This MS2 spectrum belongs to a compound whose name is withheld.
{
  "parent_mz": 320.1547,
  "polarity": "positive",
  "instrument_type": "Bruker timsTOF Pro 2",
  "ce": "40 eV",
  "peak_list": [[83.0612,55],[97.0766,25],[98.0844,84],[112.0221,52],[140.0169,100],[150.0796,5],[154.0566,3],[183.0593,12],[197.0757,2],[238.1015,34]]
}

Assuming [M+H]+, what neutral mass results? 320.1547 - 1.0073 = 319.1474 Da.
32 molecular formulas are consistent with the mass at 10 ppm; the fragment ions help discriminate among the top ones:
C12H22FN5O2S -1.3 ppm, 100%
C15H21N5OS +2.3 ppm, 100%
C13H26N3O2PS -2.9 ppm, 100%
C11H21N5O6 -5.5 ppm, 100%
C12H19F2N5O3 +5.7 ppm, 100%
The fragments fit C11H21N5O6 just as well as C15H21N5OS, but the true formula is C15H21N5OS (+2.3 ppm, RDBE 8).
Taking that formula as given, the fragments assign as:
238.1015 C11H16N3OS+, loss of C4H6N2
183.0593 C8H11N2OS+, loss of C7H11N3
140.0169 C6H6NOS+, loss of C9H16N4
112.0221 C5H6NS+, loss of C10H16N4O
98.0844 C5H10N2+, loss of C10H12N3OS
97.0766 C5H9N2+, loss of C10H13N3OS
83.0612 C4H7N2+, loss of C11H15N3OS
Fragment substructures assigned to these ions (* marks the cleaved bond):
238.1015 *C1CN(C(=O)c2cnc(CC)s2)CCN1C
140.0169 *C(=O)c1cnc(CC)s1
112.0221 *c1cnc(CC)s1
98.0844 *C1CN(*)CCN1C
Correct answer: CCc1ncc(C(=O)N2CCN(C)C(c3nccn3C)C2)s1 with formula C15H21N5OS
